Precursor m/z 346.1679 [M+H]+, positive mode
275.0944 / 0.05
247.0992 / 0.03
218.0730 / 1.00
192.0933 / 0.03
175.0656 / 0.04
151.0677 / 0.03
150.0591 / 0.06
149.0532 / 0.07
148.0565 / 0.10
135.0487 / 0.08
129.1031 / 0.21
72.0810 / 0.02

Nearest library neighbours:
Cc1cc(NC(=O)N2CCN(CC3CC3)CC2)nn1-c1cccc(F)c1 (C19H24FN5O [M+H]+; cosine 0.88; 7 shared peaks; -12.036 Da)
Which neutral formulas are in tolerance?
C14H29F2NO2S2 (-0.4 ppm), C17H20FN5O2 (+1.5 ppm), C12H20F5N5O (+5.3 ppm), C12H29ClN3O4P (+6.4 ppm); 49 CHNOPSFCl formulas within 10 ppm
Which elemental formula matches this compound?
C17H20FN5O2
Which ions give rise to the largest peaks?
275.0944 C13H12FN4O2+, 218.0730 C11H9FN3O+, 129.1031 C6H13N2O+
Elucidated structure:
Cc1cc(NC(=O)NCC(=O)NCC2CC2)nn1-c1cccc(F)c1
Instrument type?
Bruker timsTOF Pro 2
Energy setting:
stepped 20/40/60 eV
Collision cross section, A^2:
190.5
